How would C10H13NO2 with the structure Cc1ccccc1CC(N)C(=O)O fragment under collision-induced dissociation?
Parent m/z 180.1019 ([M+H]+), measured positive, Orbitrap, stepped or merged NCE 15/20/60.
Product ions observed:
above 30% of base peak	134.0962
5-30%	91.0542, 93.0698, 105.0699, 115.0543, 117.0698, 118.0652, 119.0730, 121.0645, 145.0646, 163.0752, 180.1019
below 5%	77.0385, 95.0491
